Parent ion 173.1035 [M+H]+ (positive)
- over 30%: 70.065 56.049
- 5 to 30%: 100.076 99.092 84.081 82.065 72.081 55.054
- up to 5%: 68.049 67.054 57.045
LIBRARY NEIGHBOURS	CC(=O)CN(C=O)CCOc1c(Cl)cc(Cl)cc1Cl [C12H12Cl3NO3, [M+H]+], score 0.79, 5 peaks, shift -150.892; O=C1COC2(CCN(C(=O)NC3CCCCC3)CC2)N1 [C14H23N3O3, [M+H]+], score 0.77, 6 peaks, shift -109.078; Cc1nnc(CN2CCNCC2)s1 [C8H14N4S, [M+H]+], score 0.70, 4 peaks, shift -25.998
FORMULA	C6H12N4O2
FRAGMENTS	100.076 C5H10NO+, 84.081 C5H10N+, 82.065 C5H8N+, 72.081 C4H10N+, 70.065 C4H8N+, 68.049 C4H6N+, 56.049 C3H6N+, 55.054 C4H7+
GROUPS	carboxylic acid, primary amine
SMILES	[N-]=[N+]=NCCCCC(N)C(=O)O
NAME	azidonorleucine
INSTRUMENT	Orbitrap ID-X
COLLISION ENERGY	20% (normalized)
